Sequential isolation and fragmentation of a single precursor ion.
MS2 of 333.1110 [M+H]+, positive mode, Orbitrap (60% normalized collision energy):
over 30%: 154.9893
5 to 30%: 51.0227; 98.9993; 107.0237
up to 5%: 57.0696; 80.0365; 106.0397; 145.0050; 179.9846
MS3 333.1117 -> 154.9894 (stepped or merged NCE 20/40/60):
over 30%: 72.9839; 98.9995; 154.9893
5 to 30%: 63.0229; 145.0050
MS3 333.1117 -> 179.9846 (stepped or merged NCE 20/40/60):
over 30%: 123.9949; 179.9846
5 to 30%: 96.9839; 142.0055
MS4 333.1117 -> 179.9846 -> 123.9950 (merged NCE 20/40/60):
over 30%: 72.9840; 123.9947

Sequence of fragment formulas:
C16H18ClN4O2+ -(C8H15N3)-> C8H3ClNO2+ -(C2O2)-> C6H3ClN+
Proposed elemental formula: C16H17ClN4O2. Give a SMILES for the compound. CC(C)CNC(=O)c1ccc(NC(=O)c2ccnnc2)cc1Cl.
